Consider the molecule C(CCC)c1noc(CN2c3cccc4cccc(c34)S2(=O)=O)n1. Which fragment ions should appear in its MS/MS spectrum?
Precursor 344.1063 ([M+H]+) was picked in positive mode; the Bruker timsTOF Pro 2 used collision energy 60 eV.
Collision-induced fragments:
127.055   100 [C10H7+]
154.066   11 [C11H8N+]
173.030   9 [C10H7NS+]
172.022   6 [C10H6NS+]
77.039   4 [C6H5+]
126.047   3 [C10H6+]
101.039   2
